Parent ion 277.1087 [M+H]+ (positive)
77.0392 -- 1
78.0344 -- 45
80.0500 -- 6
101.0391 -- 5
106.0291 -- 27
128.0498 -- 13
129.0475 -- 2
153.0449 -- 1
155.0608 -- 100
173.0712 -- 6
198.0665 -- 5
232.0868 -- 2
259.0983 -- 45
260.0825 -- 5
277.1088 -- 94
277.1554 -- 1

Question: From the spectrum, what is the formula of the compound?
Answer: C16H12N4O
Question: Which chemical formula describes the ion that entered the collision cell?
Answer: C16H13N4O+
Question: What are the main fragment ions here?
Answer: 259.0983 C16H11N4+, 155.0608 C10H7N2+, 78.0344 C5H4N+
Question: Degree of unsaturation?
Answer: 13
Question: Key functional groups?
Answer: amide, pyridine
Question: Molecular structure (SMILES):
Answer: O=C(Nc1ccc(-c2ccccn2)cn1)c1cccnc1
Question: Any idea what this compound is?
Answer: N-{[2,3'-bipyridin]-6'-yl}pyridine-3-carboxamide
Question: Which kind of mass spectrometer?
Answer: Bruker timsTOF Pro 2
Question: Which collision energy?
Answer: 20/40/60 eV combined
Question: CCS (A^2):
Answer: 165.8
